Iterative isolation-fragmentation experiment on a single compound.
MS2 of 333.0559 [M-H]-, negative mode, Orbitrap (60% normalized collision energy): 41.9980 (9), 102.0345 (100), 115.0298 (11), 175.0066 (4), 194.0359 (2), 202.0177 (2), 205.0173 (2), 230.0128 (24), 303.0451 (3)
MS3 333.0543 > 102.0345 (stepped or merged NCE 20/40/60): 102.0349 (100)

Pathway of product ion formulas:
C18H10ClN4O- -(C11H6ClN3O)-> C7H4N-
Formula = C18H11ClN4O
Smiles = N#Cc1ccc(C(=O)Nc2cnc(-c3cccc(Cl)c3)nc2)cc1
